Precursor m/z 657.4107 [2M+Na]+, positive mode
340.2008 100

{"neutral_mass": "317.2103", "formula": "C18H27N3O2", "instrument": "Bruker timsTOF Pro 2", "collision_energy": "stepped 20/40/60 eV", "ccs": "260.8"}
